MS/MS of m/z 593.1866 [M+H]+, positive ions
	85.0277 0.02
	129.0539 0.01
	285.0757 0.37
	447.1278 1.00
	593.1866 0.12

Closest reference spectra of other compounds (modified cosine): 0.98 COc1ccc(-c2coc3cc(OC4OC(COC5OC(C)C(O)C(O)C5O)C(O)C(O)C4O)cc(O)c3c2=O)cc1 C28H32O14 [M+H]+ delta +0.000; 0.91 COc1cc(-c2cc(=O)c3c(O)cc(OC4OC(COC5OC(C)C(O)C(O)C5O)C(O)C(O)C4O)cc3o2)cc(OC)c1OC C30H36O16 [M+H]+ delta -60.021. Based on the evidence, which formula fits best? C28H32O14. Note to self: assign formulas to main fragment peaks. 447.1278 C22H23O10+, 285.0757 C16H13O5+. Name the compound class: Flavonoids. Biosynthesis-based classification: Shikimates and Phenylpropanoids; Flavonoids; Flavones. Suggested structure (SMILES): COc1ccc(-c2cc(=O)c3c(O)cc(OC4OC(COC5OC(C)C(O)C(O)C5O)C(O)C(O)C4O)cc3o2)cc1. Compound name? Linarin. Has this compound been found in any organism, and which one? Buddleja officinalis, Cirsium japonicum, among others. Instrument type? Orbitrap ID-X. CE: NCE 15%.
